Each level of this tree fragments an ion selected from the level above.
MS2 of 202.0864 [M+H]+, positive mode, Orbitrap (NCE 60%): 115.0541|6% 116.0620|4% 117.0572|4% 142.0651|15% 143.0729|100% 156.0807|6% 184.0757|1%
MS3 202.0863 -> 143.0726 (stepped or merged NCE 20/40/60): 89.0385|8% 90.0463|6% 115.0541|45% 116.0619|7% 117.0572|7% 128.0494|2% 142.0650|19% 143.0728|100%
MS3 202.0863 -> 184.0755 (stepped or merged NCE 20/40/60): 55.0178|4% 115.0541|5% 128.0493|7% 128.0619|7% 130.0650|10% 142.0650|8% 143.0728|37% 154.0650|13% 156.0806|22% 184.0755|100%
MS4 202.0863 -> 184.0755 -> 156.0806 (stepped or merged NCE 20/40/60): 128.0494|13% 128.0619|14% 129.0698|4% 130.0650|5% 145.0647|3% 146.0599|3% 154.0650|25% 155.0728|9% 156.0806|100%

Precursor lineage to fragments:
C12H12NO2+ -(C2H3O2)-> C10H9N+
C12H12NO2+ -(H2O)-> C12H10NO+ -(CO)-> C11H10N+
What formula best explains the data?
C12H11NO2
Structure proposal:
O=C(O)CCc1cnc2ccccc2c1
Compound:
3-(QUINOLIN-3-YL)PROPANOIC ACID
